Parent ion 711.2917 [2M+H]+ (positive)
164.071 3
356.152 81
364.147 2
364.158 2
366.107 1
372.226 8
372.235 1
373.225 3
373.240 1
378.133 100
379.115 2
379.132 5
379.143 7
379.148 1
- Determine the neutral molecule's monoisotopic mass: 355.1420
- Anyone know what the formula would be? C20H21NO5
- Identify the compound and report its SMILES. CC=Cc1ccc(OCC(=O)Nc2ccc3c(c2)OCCO3)c(OC)c1
- Which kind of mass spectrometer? Bruker timsTOF Pro 2
- Energy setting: 20 eV
- Collision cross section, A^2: 275.4
